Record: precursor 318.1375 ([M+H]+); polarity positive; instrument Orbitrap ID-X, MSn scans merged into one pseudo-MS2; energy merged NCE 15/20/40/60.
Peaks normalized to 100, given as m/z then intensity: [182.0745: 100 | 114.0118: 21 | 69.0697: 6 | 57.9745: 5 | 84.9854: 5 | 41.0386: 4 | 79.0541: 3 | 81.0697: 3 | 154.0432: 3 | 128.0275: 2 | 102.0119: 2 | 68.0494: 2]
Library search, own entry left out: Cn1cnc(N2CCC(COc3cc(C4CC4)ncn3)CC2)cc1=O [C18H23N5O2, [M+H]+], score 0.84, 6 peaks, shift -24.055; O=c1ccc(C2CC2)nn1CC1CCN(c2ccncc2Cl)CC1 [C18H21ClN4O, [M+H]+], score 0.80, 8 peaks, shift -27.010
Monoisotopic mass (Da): 317.1310
Which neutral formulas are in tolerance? C14H21ClFN3O2 (-1.3 ppm), C15H19N5OS (-2.5 ppm), C7H18ClF2N9O (+3.6 ppm); 21 CHNOPSFCl formulas within 5 ppm
Neutral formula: C15H19N5OS
Q: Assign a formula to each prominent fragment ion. 182.0745 C8H12N3S+, 114.0118 C3H4N3S+, 84.9854 C2HN2S+, 81.0697 C6H9+, 79.0541 C6H7+, 69.0697 C5H9+, 41.0386 C3H5+
Sum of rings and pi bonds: 9
Tentative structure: c1nnc(N2CCC(COc3ccc(C4CC4)nn3)CC2)s1
